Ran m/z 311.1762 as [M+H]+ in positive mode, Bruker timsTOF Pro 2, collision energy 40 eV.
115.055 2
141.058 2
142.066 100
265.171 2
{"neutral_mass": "310.1681", "formula": "C19H22N2O2", "smiles": "O=C(O)C1CC2CCCCC2N1Cc1cccc2cccnc12"}
